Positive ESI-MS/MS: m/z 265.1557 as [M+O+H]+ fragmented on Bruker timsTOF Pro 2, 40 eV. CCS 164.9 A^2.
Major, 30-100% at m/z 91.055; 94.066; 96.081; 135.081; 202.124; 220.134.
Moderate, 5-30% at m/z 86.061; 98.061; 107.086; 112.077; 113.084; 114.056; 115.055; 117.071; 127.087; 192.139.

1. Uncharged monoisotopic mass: 248.1525
2. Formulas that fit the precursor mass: C13H25ClO2 (-3.2 ppm), C14H20N2O2 (+4.2 ppm), C9H21ClN6 (+7.6 ppm), C11H24N2O2S (-9.4 ppm); 7 CHNOPSFCl formulas within 10 ppm
3. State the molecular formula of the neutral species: C14H20N2O2
4. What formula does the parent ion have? C14H21N2O3+
5. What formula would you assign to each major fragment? 220.134 C13H18NO2+; 96.081 C6H10N+; 94.066 C6H8N+
6. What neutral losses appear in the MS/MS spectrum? CH3NO (formamide (or NH3 + CO)) to 220.134
7. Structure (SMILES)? Cc1cc(C(=O)NCC2CCC(C)C2)cc(O)n1
8. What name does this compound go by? 2-hydroxy-6-methyl-N-[(3-methylcyclopentyl)methyl]pyridine-4-carboxamide
